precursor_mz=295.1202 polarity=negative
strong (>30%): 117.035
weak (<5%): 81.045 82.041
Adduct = [M-H]-
Candidate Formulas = C16H16N4O2 (+0.5 ppm), C12H21FO7 (+1.2 ppm), C13H17FN4O3 (-3.4 ppm), C11H17ClN8 (+3.4 ppm); 30 CHNOPSFCl formulas within 10 ppm
Formula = C16H16N4O2
Fragments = 117.035 C8H5O-
Smiles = Cc1nnc(CNC(=O)c2coc3ccccc23)n1C1CC1
Instrument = Bruker timsTOF Pro 2
Collision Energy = 40 eV
Ccs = 171.8
